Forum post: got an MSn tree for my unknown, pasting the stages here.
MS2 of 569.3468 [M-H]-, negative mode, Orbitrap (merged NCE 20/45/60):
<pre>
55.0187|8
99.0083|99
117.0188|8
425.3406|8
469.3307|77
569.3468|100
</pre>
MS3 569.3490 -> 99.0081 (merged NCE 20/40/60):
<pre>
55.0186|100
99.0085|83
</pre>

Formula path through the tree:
C34H49O7- -(C30H46O4)-> C4H3O3-
1. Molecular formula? C34H50O7
2. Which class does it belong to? Triterpenoids
3. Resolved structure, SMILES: CC1(C(=O)O)CCC2(C)CCC3(C)C(=CC(=O)C4C5(C)CCC(OC(=O)CCC(=O)O)C(C)(C)C5CCC43C)C2C1
4. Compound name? carbenoxolone
